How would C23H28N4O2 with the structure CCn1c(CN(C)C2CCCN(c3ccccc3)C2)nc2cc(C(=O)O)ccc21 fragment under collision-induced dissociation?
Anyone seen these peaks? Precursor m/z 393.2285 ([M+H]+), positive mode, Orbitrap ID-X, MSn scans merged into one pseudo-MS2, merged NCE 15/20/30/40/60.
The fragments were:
BEGIN PEAKS
393.229;9
160.112;100
158.096;26
144.081;2
132.081;21
130.065;10
118.065;7
117.057;3
106.065;2
105.045;3
104.049;17
103.054;2
95.049;21
91.054;4
77.038;6
55.054;3
53.039;2
51.023;8
END PEAKS
